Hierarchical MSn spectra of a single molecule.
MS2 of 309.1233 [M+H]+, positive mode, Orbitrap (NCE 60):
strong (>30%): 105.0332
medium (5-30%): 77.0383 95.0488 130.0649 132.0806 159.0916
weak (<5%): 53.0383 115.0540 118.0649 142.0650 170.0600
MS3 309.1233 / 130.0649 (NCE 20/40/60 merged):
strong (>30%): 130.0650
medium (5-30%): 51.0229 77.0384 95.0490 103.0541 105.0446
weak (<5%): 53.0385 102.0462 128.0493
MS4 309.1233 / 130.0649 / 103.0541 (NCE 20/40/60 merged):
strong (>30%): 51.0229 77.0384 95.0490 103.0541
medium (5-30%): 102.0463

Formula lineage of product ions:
C18H17N2O3+, minus C9H9NO3 gives C9H8N+, minus CHN gives C8H7+
1. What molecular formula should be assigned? C18H16N2O3
2. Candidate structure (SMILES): c1ccc2[nH]cc(CC(NC(=O)c3ccccc3)C(=O)O)c2c1
3. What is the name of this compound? N-benzoyltryptophan
